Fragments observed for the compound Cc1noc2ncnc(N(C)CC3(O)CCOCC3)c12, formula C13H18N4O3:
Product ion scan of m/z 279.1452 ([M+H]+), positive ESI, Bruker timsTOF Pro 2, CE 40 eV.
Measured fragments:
79.055	9	C6H7+
82.029	11
97.066	16	C6H9O+
107.024	10
109.040	27
136.051	9	C6H6N3O+
138.067	46
151.062	9	C6H7N4O+
152.045	12
162.066	14	C8H8N3O+
163.062	100	C7H7N4O+
164.046	21
165.078	78	C7H9N4O+
176.083	13
177.078	22	C8H9N4O+
188.083	10	C10H10N3O+
Ion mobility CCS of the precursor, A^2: 162.8
